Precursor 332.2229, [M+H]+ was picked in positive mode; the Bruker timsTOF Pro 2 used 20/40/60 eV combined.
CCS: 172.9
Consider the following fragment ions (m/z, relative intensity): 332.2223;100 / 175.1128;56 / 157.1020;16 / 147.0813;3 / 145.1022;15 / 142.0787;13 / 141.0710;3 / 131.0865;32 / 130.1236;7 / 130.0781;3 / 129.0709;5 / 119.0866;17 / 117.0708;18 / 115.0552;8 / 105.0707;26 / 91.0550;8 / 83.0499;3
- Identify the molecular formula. C20H29NO3
- Annotation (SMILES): COCC1(C)CCN(C(=O)C2(c3ccccc3C)CCOCC2)C1
